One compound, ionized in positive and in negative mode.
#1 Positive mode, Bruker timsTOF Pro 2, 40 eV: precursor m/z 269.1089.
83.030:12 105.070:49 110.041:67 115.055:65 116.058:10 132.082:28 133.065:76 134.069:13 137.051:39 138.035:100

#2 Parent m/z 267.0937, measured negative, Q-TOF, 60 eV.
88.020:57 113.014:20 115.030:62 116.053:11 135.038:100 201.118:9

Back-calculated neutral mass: 268.1016 from 269.1089 as [M+H]+; 268.1010 from 267.0937 as [M-H]-.
{"formula": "C16H13FN2O", "fragments": "from the [M-H]- precursor, 135.038 C7H4FN2-, 115.030 C7H3N2-, 113.014 C7HN2-", "smiles": "N#Cc1cc(F)ccc1NC1c2ccccc2CC1O", "name": "5-fluoro-2-{[(1R,2S)-2-hydroxy-2,3-dihydro-1H-inden-1-yl]amino}benzonitrile"}
